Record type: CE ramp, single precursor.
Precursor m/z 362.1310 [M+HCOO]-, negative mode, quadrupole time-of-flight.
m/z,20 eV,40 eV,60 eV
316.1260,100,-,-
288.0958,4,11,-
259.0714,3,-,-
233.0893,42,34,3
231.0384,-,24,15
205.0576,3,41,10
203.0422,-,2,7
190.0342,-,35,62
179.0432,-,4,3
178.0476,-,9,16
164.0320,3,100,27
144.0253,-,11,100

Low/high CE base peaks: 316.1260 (C17H16F2N3O-) / 144.0253 (C9H3FN-).
{"fragments": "316.1260 C17H16F2N3O-, 288.0958 C15H12F2N3O-, 233.0893 C13H11F2N2-, 231.0384 C12H5F2N2O-, 205.0576 C11H7F2N2-, 178.0476 C10H6F2N-, 164.0320 C9H4F2N-, 144.0253 C9H3FN-", "formula": "C17H17F2N3O", "smiles": "O=C(NC1CC1)C1CCCN1c1ccnc2c(F)cc(F)cc12", "name": "N-cyclopropyl-1-(6,8-difluoroquinolin-4-yl)pyrrolidine-2-carboxamide"}
